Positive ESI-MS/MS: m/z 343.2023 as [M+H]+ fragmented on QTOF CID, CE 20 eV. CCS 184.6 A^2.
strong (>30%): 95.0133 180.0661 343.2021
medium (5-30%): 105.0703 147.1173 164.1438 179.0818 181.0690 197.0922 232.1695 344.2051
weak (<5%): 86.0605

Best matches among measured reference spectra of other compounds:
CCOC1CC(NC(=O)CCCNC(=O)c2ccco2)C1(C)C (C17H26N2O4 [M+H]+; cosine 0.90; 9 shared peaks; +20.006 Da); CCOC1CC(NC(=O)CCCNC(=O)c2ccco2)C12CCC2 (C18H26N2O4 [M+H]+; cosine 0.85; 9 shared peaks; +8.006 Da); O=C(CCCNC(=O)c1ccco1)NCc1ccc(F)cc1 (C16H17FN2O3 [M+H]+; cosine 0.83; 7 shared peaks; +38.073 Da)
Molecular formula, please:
C20H26N2O3
Elemental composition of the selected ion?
C20H27N2O3+
Label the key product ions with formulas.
180.0661 C9H10NO3+; 147.1173 C11H15+; 95.0133 C5H3O2+
How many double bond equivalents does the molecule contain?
9
Any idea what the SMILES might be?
CC(NC(=O)CCCNC(=O)c1ccco1)C(C)(C)c1ccccc1
What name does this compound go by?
4-[(furan-2-yl)formamido]-N-(3-methyl-3-phenylbutan-2-yl)butanamide
